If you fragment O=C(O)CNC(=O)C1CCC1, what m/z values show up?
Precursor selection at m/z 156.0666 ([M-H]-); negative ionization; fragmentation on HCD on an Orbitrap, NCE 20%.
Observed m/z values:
# +++ 30-100%
74.024, 156.066
# ++ 5-30%
84.045, 112.077
